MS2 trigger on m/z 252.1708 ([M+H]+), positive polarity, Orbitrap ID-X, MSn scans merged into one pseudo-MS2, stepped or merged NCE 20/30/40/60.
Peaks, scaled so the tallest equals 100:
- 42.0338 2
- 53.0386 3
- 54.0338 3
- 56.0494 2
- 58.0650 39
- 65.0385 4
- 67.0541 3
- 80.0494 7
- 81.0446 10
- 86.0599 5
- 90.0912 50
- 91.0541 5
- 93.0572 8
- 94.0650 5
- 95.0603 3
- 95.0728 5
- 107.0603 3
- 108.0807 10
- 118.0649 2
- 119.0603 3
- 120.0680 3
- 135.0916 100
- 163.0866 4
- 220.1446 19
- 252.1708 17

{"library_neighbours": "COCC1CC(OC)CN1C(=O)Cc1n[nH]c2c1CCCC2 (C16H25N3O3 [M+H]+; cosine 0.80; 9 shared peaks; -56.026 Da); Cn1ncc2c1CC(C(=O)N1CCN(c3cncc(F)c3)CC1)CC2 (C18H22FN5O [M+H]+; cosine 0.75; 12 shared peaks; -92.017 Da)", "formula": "C13H21N3O2", "fragments": "135.0916 C8H11N2+; 90.0912 C4H12NO+; 58.0650 C3H8N+", "rdbe": "5", "smiles": "C(CN(C)C(=O)C1CC(C)Cc2cn[nH]c21)OC"}
